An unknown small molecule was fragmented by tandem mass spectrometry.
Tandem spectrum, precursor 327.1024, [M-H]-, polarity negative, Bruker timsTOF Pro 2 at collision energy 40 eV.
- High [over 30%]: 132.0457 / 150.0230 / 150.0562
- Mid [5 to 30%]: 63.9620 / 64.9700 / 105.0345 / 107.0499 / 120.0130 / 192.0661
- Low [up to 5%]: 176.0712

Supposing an [M-H]- ion, M works out to 327.1024 + 1.0073 = 328.1097 Da.
Even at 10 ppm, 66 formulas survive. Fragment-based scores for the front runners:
C12H14F2N6O3 +0.4 ppm, 95%
C14H20N2O5S +1.2 ppm, 100%
C16H17N4O2P +2.3 ppm, 95%
C12H17FN6O2S -6.4 ppm, 100%
Parsimony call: C14H20N2O5S (+1.2 ppm, RDBE 6) beats C12H17FN6O2S, which covers the fragments equally but needs more heteroatom kinds.
Assigned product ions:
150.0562 C8H8NO2-, loss of C6H11NO3S
150.0230 C4H8NO3S-, loss of C10H11NO2
132.0457 C8H6NO-, loss of C6H13NO4S
120.0130 C3H6NO2S-, loss of C11H13NO3
107.0499 C7H7O-, loss of C7H12N2O4S
105.0345 C7H5O-, loss of C7H14N2O4S
64.9700 HO2S-, loss of C14H18N2O3
The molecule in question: 2-hydroxy-4-methyl-N-[2-(morpholine-4-sulfonyl)ethyl]benzamide (C14H20N2O5S), SMILES Cc1ccc(C(=O)NCCS(=O)(=O)N2CCOCC2)c(O)c1.
